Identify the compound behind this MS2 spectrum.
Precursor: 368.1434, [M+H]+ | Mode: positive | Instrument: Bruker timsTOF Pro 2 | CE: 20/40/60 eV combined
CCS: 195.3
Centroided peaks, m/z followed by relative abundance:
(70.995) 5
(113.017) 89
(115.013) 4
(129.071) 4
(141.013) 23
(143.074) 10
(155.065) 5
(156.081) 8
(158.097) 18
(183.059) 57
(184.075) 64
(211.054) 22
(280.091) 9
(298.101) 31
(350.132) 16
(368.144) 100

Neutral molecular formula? C20H21N3O2S
Compound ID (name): 2-methyl-N-(4-{[(2-methylnaphthalen-1-yl)carbamoyl]methyl}-1,3-thiazol-2-yl)propanamide
Connectivity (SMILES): Cc1ccc2ccccc2c1NC(=O)Cc1csc(NC(=O)C(C)C)n1
